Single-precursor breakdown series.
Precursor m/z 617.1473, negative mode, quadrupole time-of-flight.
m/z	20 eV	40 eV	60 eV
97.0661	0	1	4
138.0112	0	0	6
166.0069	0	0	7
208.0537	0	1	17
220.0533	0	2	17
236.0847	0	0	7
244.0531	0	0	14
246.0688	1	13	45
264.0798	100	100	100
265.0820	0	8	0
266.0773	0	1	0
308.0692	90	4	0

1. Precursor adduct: [2M-H]-
2. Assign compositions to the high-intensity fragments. 308.0692 C15H15ClNO4-, 264.0798 C14H15ClNO2-, 246.0688 C14H13ClNO-, 244.0531 C14H11ClNO-, 220.0533 C12H11ClNO-, 208.0537 C11H11ClNO-
3. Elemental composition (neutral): C15H16ClNO4
4. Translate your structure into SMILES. O=C(O)C(NC(=O)C1CC2CCC1O2)c1ccc(Cl)cc1
